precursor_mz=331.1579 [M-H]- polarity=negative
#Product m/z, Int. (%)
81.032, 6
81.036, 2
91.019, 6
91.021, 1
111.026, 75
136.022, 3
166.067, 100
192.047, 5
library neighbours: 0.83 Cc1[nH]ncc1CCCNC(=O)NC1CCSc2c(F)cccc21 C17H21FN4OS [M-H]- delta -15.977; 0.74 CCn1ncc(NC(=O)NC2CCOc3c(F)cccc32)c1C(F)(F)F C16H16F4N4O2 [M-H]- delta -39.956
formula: C17H21FN4O2
fragments: 166.067 C9H9FNO-, 111.026 C6H4FO-, 91.019 C6H3O-
smiles: CC(C)(C)n1cc(NC(=O)NC2CCOc3ccc(F)cc32)cn1
name: 3-(1-tert-butyl-1H-pyrazol-4-yl)-1-(6-fluoro-3,4-dihydro-2H-1-benzopyran-4-yl)urea
instrument: Bruker timsTOF Pro 2
collision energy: stepped 20/40/60 eV
ccs: 189.6
